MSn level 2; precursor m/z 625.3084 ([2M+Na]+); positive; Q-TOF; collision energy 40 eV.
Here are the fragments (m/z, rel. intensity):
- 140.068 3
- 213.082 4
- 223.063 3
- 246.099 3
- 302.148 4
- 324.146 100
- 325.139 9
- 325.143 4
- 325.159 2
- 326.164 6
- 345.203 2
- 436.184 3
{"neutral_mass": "301.1590", "formula": "C17H20FN3O", "precursor_ion": "C34H40F2N6NaO2+", "fragments": "246.099 C14H13N3Na+", "smiles": "Cc1cc(C(=O)N(Cc2ccccc2F)C2CCC2)n(C)n1"}
